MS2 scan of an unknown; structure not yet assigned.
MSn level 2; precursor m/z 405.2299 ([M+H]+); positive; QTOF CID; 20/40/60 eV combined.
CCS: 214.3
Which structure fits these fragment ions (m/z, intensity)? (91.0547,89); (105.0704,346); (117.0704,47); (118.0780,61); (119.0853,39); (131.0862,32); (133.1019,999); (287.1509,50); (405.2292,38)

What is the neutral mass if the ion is [M+H]+? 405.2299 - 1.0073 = 404.2226 Da.
Formula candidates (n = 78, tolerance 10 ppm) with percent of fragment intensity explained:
C21H29FN4O3 +0.6 ppm, 100%
C19H31F3N4S +1.2 ppm, 100%
C17H28N10S +1.8 ppm, 100%
C24H28N4O2 +3.5 ppm, 100%
C24H36OS2 +4.6 ppm, 100%
The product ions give C24H28N4O2 and C17H28N10S the same support; formula: C24H28N4O2 (+3.5 ppm, RDBE 13).
Identify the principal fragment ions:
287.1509 C15H19N4O2+, loss of C9H10
133.1019 C10H13+, loss of C14H16N4O2
131.0862 C10H11+, loss of C14H18N4O2
119.0853 C9H11+, loss of C15H18N4O2
118.0780 C9H10+, loss of C15H19N4O2
117.0704 C9H9+, loss of C15H20N4O2
105.0704 C8H9+, loss of C16H20N4O2
91.0547 C7H7+, loss of C17H22N4O2; benzyl/tropylium
Which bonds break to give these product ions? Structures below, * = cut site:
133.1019 *Cc1ccc(C(C)C)cc1
131.0862 *Cc1ccc(C(C)C)cc1
91.0547 *Cc1ccc(*)cc1
Correct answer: CC(C)(NC(=O)C(=O)Nc1ccnn1Cc1ccc(C(C)C)cc1)c1ccccc1 with formula C24H28N4O2
